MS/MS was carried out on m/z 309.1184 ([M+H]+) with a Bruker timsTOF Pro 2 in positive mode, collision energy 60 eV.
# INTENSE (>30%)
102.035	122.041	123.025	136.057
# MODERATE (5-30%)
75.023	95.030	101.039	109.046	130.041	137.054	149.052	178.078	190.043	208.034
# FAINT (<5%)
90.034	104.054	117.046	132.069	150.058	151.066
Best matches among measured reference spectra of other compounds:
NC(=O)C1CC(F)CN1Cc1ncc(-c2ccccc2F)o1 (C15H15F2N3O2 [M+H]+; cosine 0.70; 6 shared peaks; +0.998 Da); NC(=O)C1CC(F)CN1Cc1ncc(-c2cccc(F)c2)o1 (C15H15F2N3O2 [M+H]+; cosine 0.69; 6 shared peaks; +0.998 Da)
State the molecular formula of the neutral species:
C14H17FN4OS
What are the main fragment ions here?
190.043 C9H8N3S+, 95.030 C6H4F+, 75.023 C6H3+
What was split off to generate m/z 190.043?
C5H10FNO
Any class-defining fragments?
109.046 = fluorobenzyl
How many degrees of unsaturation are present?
8
Assigned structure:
CCCNC(=O)CSc1nnc(-c2ccccc2F)n1C
